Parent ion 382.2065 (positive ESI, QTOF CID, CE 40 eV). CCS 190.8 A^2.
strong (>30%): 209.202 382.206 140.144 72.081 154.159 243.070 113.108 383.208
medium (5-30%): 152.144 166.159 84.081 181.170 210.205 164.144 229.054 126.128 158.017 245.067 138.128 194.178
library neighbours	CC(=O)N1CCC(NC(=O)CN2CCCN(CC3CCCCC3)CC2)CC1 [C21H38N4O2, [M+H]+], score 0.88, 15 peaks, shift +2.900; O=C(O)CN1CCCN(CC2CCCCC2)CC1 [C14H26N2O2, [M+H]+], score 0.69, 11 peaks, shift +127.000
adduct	[M+H]+
formula	C20H29ClFN3O
fragments	243.070 C11H13ClFN2O+, 209.202 C13H25N2+, 154.159 C10H20N+, 140.144 C9H18N+, 72.081 C4H10N+
smiles	O=C(CN1CCCN(CC2CCCCC2)CC1)Nc1cc(Cl)ccc1F
